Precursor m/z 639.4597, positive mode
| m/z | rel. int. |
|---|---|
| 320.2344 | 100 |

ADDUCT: [2M+H]+
FORMULA: C18H29N3O2
INSTRUMENT: Bruker timsTOF Pro 2
COLLISION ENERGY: 40 eV
CCS: 258.9
